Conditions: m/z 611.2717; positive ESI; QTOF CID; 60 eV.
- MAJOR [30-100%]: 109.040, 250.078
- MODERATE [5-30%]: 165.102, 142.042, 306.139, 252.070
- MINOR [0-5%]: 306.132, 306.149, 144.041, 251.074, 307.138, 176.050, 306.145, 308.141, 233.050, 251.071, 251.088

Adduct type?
[2M+H]+
Monoisotopic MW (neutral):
305.1310
Molecular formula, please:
C14H19N5OS
Can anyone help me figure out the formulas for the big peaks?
306.139 C14H20N5OS+; 165.102 C9H13N2O+; 142.042 C5H8N3S+; 109.040 C5H5N2O+
Ring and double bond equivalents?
8
Report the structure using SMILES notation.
Cc1c(C(=O)Nc2nnc(C3CC3)s2)cnn1C(C)(C)C
